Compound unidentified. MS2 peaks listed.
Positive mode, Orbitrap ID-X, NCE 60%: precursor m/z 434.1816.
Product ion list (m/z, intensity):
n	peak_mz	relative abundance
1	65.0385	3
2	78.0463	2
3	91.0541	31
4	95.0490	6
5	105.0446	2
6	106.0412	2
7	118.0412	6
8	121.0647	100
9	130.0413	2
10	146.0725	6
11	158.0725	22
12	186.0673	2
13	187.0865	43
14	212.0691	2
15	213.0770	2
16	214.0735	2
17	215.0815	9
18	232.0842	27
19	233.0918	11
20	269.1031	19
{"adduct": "[M+H]+", "formula": "C23H23N5O4", "groups": "amide; methoxy; benzene ring; pyrazole", "smiles": "CCOc1ccc(-c2cc3c(=O)n(CC(=O)NCc4cccc(OC)c4)ncn3n2)cc1"}
